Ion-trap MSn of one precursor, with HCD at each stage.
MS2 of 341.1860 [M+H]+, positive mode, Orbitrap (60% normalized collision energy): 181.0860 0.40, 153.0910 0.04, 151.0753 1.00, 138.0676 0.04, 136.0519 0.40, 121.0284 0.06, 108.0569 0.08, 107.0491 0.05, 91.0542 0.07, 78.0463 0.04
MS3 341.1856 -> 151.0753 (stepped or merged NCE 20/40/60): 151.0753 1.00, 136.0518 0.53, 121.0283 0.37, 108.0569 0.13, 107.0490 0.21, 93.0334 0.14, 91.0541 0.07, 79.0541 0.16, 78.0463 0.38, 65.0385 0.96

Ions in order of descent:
C20H25N2O3+ -(C11H14N2O)-> C9H11O2+
Neutral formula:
C20H24N2O3
Connectivity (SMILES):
COc1cc(OC)c(OC)cc1CNCCc1c[nH]c2ccccc12
